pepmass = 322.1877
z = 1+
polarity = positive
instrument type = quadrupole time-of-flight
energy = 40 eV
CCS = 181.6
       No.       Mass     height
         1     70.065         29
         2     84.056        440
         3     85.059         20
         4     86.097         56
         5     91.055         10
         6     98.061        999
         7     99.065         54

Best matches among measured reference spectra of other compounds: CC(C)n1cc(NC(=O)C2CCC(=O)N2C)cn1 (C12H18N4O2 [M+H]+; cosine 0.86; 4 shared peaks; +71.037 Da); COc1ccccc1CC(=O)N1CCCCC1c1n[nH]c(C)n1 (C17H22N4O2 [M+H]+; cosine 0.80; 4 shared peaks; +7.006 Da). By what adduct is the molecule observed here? [M+H]+. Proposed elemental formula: C15H23N5O3. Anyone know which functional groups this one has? amide; lactam; pyrazole. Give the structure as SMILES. CC(C)CC(NC(=O)C1CCC(=O)N1C)C(=O)Nc1cc[nH]n1.
